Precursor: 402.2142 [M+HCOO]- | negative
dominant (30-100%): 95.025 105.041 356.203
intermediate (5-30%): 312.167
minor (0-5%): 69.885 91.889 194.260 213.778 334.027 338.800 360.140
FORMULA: C19H27N5O2
PRECURSOR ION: C20H28N5O4-
FRAGMENTS: 95.025 C4H3N2O-
GROUPS: amide; piperidine; pyrazole
SMILES: c1cnn(CC)c1C1CCN(C(=O)C2CCCOC2c2cn[nH]c2)CC1
NAME: 4-(1-ethyl-1H-pyrazol-5-yl)-1-[(2R,3R)-2-(1H-pyrazol-4-yl)oxane-3-carbonyl]piperidine
INSTRUMENT: Bruker timsTOF Pro 2
COLLISION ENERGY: 60 eV
CCS: 266.7
